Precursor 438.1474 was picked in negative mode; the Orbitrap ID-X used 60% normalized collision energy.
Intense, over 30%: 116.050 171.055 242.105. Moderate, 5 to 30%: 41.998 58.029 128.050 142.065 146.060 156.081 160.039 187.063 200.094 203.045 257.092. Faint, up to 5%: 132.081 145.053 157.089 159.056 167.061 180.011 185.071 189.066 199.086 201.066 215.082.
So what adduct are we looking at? [M-H]-
Composition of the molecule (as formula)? C23H25N3O4S
Structure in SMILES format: c1ccc2c(c1)CCCN2S(=O)(=O)c1cc(-c2c(CC)noc2NC(C)=O)ccc1C
Assigned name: N-{3-ETHYL-4-[4-METHYL-3-(1,2,3,4-TETRAHYDROQUINOLINE-1-SULFONYL)PHENYL]-1,2-OXAZOL-5-YL}ACETAMIDE
